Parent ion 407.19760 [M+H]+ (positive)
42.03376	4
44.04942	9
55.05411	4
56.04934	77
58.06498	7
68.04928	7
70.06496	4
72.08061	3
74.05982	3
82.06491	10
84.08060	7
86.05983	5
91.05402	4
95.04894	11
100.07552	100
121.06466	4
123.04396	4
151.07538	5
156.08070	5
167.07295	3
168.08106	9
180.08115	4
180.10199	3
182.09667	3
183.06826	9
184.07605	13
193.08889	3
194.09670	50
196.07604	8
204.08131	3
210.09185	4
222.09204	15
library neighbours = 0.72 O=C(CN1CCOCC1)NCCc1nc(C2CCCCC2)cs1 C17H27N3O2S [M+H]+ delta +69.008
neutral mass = 406.1893
formula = C24H26N2O4
precursor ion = C24H27N2O4+
fragments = 222.09204 C15H12NO+; 194.09670 C14H12N+; 184.07605 C12H10NO+; 168.08106 C12H10N+; 100.07552 C5H10NO+; 95.04894 C6H7O+; 82.06491 C5H8N+; 56.04934 C3H6N+
class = Indoles and derivatives / Carbazoles
smiles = COc1ccccc1OCCNCC(O)COc1cccc2[nH]c3ccccc3c12
name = carvedilol
instrument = Orbitrap ID-X
collision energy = NCE 60
